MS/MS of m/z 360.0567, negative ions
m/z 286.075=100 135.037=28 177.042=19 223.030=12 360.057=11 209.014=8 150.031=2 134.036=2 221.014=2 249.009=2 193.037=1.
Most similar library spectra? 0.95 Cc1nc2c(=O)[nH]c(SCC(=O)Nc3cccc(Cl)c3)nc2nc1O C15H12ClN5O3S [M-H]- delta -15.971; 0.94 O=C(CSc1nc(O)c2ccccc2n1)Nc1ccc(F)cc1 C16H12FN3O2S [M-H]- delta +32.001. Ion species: [M-H]-. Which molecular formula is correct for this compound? C15H12FN5O3S. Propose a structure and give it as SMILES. Cc1nc2c(=O)[nH]c(SCC(=O)Nc3ccc(F)cc3)nc2nc1O. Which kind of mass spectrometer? Bruker timsTOF Pro 2. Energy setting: stepped 20/40/60 eV. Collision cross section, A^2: 180.0.
